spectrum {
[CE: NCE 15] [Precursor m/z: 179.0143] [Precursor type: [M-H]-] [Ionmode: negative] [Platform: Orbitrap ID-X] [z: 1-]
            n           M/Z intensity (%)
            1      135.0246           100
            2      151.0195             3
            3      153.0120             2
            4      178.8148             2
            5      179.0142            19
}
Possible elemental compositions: C5H4N6S (-1.3 ppm), C6H10Cl2N2 (-2.9 ppm), C9H5FO3 (-3.9 ppm); 6 CHNOPSFCl formulas within 5 ppm
Based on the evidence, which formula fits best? C9H5FO3
In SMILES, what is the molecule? c1cc(F)cc2c(C(=O)O)coc12
